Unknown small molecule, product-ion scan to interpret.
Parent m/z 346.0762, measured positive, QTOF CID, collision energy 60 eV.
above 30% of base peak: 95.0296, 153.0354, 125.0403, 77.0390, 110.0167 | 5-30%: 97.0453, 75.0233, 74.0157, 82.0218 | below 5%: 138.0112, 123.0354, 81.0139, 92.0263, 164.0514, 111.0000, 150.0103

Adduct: [M+H]+
Neutral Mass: 345.0680
Precursor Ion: C17H14ClFN3O2+
Fragments: 153.0354 C8H6FO2+, 125.0403 C7H6FO+, 97.0453 C6H6F+, 95.0296 C6H4F+, 82.0218 C5H3F+, 77.0390 C6H5+, 75.0233 C6H3+
Diagnostic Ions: 77.0390 = phenyl
Formula: C17H13ClFN3O2
Rdbe: 12
Groups: amide; methoxy; benzene ring; pyrazole; aryl fluoride; aryl chloride
Smiles: COc1ccc(C(=O)Nc2cnn(-c3ccccc3Cl)c2)cc1F
